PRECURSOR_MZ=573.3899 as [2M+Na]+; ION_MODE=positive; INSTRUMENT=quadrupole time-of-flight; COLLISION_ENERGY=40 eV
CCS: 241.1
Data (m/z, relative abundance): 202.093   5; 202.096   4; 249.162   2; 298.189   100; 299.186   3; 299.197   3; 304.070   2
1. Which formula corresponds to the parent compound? C16H25N3O
2. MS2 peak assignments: 298.189 C16H25N3NaO+; 202.096 C11H12N3O+
3. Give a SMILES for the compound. Cn1cc(C(C)(C)C(=O)N2CC(C)(C)C2C2CC2)cn1
